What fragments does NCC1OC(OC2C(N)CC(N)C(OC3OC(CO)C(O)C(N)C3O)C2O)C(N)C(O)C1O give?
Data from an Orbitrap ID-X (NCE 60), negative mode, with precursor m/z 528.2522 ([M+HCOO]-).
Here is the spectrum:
(59.013, 100),(161.092, 37)
(100.040, 24),(88.040, 15)
(71.013, 12)
